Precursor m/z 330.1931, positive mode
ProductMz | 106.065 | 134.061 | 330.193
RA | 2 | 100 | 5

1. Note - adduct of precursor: [M+H]+
2. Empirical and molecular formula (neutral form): C17H23N5O2
3. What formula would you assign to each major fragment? 134.061 C8H8NO+
4. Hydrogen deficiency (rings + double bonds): 9
5. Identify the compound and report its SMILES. CCn1c(C2CCN(C(=O)CCc3ccccn3)CC2)n[nH]c1=O
6. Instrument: Bruker timsTOF Pro 2
7. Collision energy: 20 eV
8. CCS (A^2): 182.2
